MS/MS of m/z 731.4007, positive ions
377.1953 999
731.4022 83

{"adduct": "[2M+Na]+", "formula": "C20H26N4O2", "rdbe": "10", "instrument": "Bruker timsTOF Pro 2", "collision_energy": "20 eV", "ccs": "287.3"}
